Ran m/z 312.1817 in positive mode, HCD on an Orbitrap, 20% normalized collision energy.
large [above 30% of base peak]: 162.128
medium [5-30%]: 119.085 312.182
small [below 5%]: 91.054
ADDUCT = [M+H]+
CANDIDATE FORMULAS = C17H21N5O (-0.6 ppm), C9H25N7O3S (+1.5 ppm), C14H27F2NO2S (+4.4 ppm); 10 CHNOPSFCl formulas within 5 ppm
FORMULA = C17H21N5O
FRAGMENTS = 162.128 C11H16N+; 119.085 C9H11+
SMILES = CC(CN(C)Cc1nnc2c(=O)n(C)ccn12)c1ccccc1
